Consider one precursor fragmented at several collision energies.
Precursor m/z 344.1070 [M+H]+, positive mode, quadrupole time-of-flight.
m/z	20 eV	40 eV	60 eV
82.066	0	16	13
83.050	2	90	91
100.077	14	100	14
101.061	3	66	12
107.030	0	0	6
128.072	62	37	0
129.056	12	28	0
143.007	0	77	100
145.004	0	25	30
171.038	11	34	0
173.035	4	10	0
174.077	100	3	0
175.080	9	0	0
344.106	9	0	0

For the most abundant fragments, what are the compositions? 174.077 C7H12NO4+, 171.038 C9H9ClF+, 129.056 C6H9O3+, 128.072 C6H10NO2+, 101.061 C5H9O2+, 100.077 C5H10NO+, 83.050 C5H7O+, 82.066 C5H8N+
Which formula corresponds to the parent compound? C16H19ClFNO4
Putative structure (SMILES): CC1CC(C(=O)NC(C)(C)c2cccc(Cl)c2F)OC1C(=O)O
